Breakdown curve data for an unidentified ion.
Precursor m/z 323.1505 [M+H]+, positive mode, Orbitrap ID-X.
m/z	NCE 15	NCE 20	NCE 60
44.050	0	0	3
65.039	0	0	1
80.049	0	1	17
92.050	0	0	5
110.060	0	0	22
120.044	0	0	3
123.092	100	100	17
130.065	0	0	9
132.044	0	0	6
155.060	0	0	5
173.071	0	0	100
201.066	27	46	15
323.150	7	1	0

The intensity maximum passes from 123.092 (C7H11N2+) at low energy to 173.071 (C10H9N2O+) at high energy.
{"fragments": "201.066 C11H9N2O2+, 173.071 C10H9N2O+, 123.092 C7H11N2+, 80.049 C5H6N+", "formula": "C18H18N4O2", "smiles": "CN(Cc1ccccn1)C(=O)CCc1nc2ccccc2c(=O)[nH]1", "name": "N-methyl-3-(4-oxo-3,4-dihydroquinazolin-2-yl)-N-[(pyridin-2-yl)methyl]propanamide"}
